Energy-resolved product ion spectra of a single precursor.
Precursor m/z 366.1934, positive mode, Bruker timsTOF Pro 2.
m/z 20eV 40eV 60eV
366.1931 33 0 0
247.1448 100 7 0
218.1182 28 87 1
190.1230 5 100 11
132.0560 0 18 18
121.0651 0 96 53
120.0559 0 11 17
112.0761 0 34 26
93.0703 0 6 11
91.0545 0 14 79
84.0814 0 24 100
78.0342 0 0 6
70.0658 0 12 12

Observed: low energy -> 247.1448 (C14H19N2O2+) base peak; high energy -> 84.0814 (C5H10N+) base peak.
Give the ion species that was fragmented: [M+H]+
Neutral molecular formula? C20H23N5O2
Any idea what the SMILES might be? n12ccccc1nnc2CNCc1ccccc1OCC(=O)N1CCCC1
Compound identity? 1-(pyrrolidin-1-yl)-2-(2-{[({[1,2,4]triazolo[4,3-a]pyridin-3-yl}methyl)amino]methyl}phenoxy)ethan-1-one
